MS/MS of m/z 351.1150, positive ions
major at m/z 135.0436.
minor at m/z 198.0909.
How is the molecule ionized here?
[M]+
What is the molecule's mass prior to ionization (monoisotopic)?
351.1150
Top-ranked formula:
C17H19ClFN3O2
Note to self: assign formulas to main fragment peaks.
198.0909 C13H12NO+
m/z 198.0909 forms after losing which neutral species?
C4H7ClFN2O
Enter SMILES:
CC(C)N(C(=O)c1cc(F)ccc1Oc1cncnc1Cl)C(C)C
Instrument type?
Orbitrap ID-X
CE:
NCE 30%
